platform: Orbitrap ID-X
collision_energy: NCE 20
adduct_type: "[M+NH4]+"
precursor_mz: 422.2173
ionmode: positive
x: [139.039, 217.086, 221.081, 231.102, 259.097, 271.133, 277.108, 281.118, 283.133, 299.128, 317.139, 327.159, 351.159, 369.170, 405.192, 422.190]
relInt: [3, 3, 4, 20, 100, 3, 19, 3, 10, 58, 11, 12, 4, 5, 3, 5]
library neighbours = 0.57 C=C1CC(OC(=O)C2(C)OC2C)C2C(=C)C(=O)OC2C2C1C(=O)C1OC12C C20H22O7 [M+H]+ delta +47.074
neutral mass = 404.1835
candidate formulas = C22H28O7 (-0.1 ppm), C18H32F4OS2 (+1.0 ppm), C16H35ClFN2O2PS (+1.3 ppm), C14H32N2O9S (+1.5 ppm), C16H29N4O6P (+2.5 ppm); 57 CHNOPSFCl formulas within 5 ppm
formula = C22H28O7
np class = Polyketides / Linear polyketides / Linear polyenes
groups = alcohol, methoxy
smiles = C(C=CC=Cc1oc(=O)cc(OC)c1C)=CC1OC2OC(C)C(C)(O)C2(C)C1O
name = Asteltoxin C
